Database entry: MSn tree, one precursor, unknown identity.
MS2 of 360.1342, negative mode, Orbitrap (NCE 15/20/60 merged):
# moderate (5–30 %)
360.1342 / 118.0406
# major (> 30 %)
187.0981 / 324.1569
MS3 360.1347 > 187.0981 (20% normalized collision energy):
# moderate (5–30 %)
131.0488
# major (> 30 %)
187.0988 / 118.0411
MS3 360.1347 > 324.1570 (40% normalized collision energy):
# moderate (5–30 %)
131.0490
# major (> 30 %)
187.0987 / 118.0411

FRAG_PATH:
C16H19ClN7O- -(C6H8ClN3O)-> C10H11N4-
C16H19ClN7O- -(ClH)-> C16H18N7O-
- Adduct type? [M+Cl]-
- MolecularFormula: C16H19N7O
- In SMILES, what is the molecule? CCn1cc(NC(=O)N2CCN(c3ccc(C#N)cn3)CC2)cn1
